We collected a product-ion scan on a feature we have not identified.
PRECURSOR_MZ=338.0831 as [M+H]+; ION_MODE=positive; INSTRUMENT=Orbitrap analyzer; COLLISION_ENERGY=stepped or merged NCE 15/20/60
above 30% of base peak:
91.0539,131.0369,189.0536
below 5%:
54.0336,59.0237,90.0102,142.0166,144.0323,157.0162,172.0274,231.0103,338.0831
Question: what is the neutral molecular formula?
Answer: C14H16ClN5OS
Question: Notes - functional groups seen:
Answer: amide, benzene ring, pyrazole, aryl chloride
Question: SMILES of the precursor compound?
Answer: Cc1nn(C)c(C(=O)NNC(=S)NCc2ccccc2)c1Cl
